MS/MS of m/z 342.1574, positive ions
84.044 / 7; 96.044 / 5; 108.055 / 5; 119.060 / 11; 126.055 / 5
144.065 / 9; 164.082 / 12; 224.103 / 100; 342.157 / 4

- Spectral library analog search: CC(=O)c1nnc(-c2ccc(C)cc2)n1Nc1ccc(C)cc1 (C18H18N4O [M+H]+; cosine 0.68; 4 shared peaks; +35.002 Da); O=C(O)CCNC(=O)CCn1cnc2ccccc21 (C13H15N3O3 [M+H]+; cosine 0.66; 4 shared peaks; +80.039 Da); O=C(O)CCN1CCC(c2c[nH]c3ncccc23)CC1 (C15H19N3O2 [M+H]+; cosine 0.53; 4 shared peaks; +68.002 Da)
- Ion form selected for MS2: [M+H]+
- If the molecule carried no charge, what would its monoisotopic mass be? 341.1488
- Possible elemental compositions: C10H25ClN7O2P (+1.6 ppm), C15H16FN9 (-3.4 ppm), C17H19N5O3 (+3.9 ppm), C9H20F5N5O3 (+4.4 ppm), C13H24FNO8 (+4.5 ppm); 21 CHNOPSFCl formulas within 5 ppm
- What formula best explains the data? C17H19N5O3
- Functional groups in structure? ester; amide; methoxy; benzene ring; imidazole; pyrazole
- Annotation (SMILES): c1ccc2ncn(CC(C)(NC(=O)Cn3cccn3)C(=O)OC)c2c1
- Instrument: Orbitrap ID-X
- CE: NCE 30
